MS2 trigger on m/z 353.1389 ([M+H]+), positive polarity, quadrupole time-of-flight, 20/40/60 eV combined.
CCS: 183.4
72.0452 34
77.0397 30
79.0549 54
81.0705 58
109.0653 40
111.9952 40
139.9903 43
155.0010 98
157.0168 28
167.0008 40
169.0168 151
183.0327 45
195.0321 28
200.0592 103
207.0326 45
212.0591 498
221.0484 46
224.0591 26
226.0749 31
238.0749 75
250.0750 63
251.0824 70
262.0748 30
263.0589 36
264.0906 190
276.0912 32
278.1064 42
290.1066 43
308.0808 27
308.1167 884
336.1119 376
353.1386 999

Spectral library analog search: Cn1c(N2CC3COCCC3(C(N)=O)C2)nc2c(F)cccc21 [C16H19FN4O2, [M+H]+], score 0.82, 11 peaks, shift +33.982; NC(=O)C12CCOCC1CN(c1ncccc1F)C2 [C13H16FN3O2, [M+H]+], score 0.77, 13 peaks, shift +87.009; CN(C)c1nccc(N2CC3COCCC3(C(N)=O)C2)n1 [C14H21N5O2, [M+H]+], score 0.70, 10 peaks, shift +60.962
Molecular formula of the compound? C16H21ClN4O3
Can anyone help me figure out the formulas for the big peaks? 336.1119 C16H19ClN3O3+; 308.1167 C15H19ClN3O2+; 264.0906 C13H15ClN3O+; 238.0749 C11H13ClN3O+; 212.0591 C9H11ClN3O+; 200.0592 C8H11ClN3O+; 169.0168 C7H6ClN2O+; 155.0010 C6H4ClN2O+
So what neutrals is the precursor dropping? H3N (ammonia) to 336.1119; CH3NO (formamide (or NH3 + CO)) to 308.1167
Deduced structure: CN(C)C(=O)c1cnc(N2CC3COCCC3(C(N)=O)C2)c(Cl)c1
What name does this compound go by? 6-[(3aR,7aR)-7a-carbamoyl-octahydropyrano[3,4-c]pyrrol-2-yl]-5-chloro-N,N-dimethylpyridine-3-carboxamide
